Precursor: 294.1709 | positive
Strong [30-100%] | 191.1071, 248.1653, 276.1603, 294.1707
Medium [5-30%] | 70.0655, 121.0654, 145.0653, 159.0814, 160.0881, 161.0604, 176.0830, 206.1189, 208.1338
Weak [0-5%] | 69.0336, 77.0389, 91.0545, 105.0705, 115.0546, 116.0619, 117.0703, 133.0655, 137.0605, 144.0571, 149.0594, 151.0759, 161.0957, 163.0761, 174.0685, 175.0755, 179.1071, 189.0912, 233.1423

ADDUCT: [M+H]+
CANDIDATE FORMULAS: C9H23N7O2S (+0.8 ppm), C16H23NO4 (+3.1 ppm), C11H24ClN5O2 (+6.0 ppm); 15 CHNOPSFCl formulas within 10 ppm
FORMULA: C16H23NO4
FRAGMENTS: 276.1603 C16H22NO3+, 248.1653 C15H22NO2+, 208.1338 C12H18NO2+, 206.1189 C12H16NO2+, 191.1071 C12H15O2+
NEUTRAL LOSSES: H2O (water) to 276.1603
DIAGNOSTIC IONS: 70.0655 = pyrrolinium (proline/pyrrolidine immonium)
GROUPS: amide; alcohol; methoxy; benzene ring; pyrrolidine
SMILES: COc1cc(OC)cc(C2CCN(C(=O)C(C)(C)O)C2)c1
INSTRUMENT: Bruker timsTOF Pro 2
COLLISION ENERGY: 20/40/60 eV combined
CCS: 172.7
